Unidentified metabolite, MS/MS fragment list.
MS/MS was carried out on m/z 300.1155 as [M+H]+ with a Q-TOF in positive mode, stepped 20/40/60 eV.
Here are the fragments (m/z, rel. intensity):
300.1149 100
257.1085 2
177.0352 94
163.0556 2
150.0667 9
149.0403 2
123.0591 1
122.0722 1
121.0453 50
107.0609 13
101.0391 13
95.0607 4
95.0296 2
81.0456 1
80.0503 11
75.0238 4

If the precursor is [M+H]+, then M = 300.1155 - 1.0073 = 299.1082 Da.
Elemental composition C16H14FN3O2 (+4.1 ppm, RDBE 11), picked from 33 formulas within 10 ppm.
Sub-formulas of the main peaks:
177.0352 C10H6FO2+, loss of C6H9N3
150.0667 C7H8N3O+, loss of C9H7FO
121.0453 C8H6F+, loss of C8H9N3O2
107.0609 C6H7N2+, loss of C10H8FNO2
101.0391 C8H5+, loss of C8H10FN3O2
95.0607 C5H7N2+, loss of C11H8FNO2
Which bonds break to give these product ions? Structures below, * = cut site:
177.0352 *C(=O)c1cc2c(C)ccc(F)c2o1
150.0667 *C(=O)N1CCc2cn[nH]c2C1
107.0609 *CCc1cn[nH]c1C*
Formula C16H14FN3O2 - structure Cc1ccc(F)c2oc(C(=O)N3CCc4cn[nH]c4C3)cc12.
